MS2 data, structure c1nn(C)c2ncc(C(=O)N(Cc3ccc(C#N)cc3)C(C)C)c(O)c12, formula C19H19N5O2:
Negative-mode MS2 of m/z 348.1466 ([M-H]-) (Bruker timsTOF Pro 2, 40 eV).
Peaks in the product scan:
strong (>30%): 147.044 287.081
medium (5-30%): 175.039 272.057 305.091
weak (<5%): 146.036 245.047 260.069 286.073 306.098 330.136
Ion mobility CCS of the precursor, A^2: 187.3
